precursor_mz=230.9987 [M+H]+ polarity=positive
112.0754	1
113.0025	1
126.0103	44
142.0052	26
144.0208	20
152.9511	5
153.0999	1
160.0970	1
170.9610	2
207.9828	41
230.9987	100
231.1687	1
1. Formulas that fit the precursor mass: C7H9Cl2FO3 (+0.6 ppm), C8H7ClN2O2S (-1.1 ppm), C5H10O6S2 (-2.0 ppm), C6HClF2N6 (-2.2 ppm); 9 CHNOPSFCl formulas within 5 ppm
2. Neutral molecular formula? C8H7ClN2O2S
3. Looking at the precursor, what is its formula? C8H8ClN2O2S+
4. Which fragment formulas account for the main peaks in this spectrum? 126.0103 C6H5ClN+
5. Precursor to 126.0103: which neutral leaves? C2H3NO2S
6. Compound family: Organoheterocyclic compounds > Thiadiazines > Benzothiadiazines
7. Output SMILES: CC1=NS(=O)(=O)c2cc(Cl)ccc2N1
8. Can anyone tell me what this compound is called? diazoxide
9. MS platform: Orbitrap ID-X
10. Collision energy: NCE 20
